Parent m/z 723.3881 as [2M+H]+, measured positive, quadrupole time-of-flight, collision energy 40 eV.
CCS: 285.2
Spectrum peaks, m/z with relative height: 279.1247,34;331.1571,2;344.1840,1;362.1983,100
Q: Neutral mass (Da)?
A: 361.1903
Q: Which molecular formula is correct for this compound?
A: C21H23N5O
Q: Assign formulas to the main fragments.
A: 362.1983 C21H24N5O+, 279.1247 C16H15N4O+
Q: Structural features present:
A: amide; secondary amine; benzene ring; piperidine
Q: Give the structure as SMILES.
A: CN(C(=O)c1nc(-c2ccccc2)n(-c2ccccc2)n1)C1CCNCC1
